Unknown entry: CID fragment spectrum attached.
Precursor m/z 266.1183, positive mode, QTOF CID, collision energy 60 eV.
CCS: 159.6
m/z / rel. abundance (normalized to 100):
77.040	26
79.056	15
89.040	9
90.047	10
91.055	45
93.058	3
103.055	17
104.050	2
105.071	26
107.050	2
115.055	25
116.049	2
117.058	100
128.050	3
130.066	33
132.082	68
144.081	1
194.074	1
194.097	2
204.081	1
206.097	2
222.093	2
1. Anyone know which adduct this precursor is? [M+H-CH3OH]+
2. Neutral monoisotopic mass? 297.1365
3. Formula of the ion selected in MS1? C17H16NO2+
4. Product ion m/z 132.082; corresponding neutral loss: C8H6O2
5. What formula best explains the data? C18H19NO3
6. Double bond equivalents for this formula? 10
7. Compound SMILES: COCc1ccccc1OCC(=O)N1CCc2ccccc21
